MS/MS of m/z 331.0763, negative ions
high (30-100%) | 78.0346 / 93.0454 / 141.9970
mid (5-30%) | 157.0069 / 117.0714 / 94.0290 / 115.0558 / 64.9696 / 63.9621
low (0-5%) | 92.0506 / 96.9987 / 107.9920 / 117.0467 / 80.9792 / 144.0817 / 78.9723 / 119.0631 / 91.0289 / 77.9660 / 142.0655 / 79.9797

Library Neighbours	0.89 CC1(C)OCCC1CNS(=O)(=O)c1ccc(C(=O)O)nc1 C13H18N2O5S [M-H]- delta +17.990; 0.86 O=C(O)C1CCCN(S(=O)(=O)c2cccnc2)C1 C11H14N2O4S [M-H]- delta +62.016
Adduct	[M-H]-
Neutral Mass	332.0831
Candidate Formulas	C16H16N2O4S (+1.5 ppm), C13H15ClF2N4O2 (-4.8 ppm), C18H14F2O4 (-7.3 ppm), C13H18Cl2N4O2 (+8.7 ppm); 84 CHNOPSFCl formulas within 10 ppm
Formula	C16H16N2O4S
Groups	carboxylic acid, sulfonamide, benzene ring, pyridine
Smiles	O=C(O)c1ccc(S(=O)(=O)NCC2CC2c2ccccc2)cn1
Name	5-({[(1S,2S)-2-phenylcyclopropyl]methyl}sulfamoyl)pyridine-2-carboxylic acid
Instrument	Bruker timsTOF Pro 2
Collision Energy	60 eV
Ccs	177.6
